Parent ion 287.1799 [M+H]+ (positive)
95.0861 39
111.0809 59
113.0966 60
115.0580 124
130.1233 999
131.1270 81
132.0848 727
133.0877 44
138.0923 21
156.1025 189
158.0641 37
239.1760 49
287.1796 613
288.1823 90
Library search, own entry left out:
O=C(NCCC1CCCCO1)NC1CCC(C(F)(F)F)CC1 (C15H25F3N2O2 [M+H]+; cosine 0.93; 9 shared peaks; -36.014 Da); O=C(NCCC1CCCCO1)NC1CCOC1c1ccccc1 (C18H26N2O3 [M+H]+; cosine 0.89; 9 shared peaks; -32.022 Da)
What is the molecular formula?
C14H26N2O2S
What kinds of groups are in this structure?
urea, thioether
Elucidated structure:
CSC1CCC(NC(=O)NCCC2CCCCO2)C1
Which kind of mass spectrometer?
Bruker timsTOF Pro 2
Collision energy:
20 eV
CCS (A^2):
171.3
